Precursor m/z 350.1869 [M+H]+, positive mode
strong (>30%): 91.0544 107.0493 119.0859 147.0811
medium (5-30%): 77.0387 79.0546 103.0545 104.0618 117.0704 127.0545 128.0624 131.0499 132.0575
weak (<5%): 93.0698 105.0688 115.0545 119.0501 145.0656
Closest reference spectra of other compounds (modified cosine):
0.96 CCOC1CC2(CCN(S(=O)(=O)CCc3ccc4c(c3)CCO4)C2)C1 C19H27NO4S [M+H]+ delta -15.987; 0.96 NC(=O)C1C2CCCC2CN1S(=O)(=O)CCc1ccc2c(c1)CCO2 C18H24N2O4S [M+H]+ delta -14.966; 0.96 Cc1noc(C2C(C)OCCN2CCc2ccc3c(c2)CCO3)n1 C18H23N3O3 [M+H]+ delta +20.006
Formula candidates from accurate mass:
C16H26F3N3S (-0.9 ppm), C21H23N3O2 (+1.7 ppm), C13H27N5O4S (+3.6 ppm); 41 CHNOPSFCl formulas within 10 ppm
What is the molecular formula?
C21H23N3O2
Fragment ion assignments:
147.0811 C10H11O+; 128.0624 C10H8+; 119.0859 C9H11+; 107.0493 C7H7O+; 91.0544 C7H7+
Characteristic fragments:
107.0493 = hydroxybenzyl, 91.0544 = benzyl/tropylium, 77.0387 = phenyl
What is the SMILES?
CCN(CCc1ccc2c(c1)CCO2)Cc1nc2ccccc2c(=O)[nH]1
MS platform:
Bruker timsTOF Pro 2
CE:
60 eV
CCS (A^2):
178.1
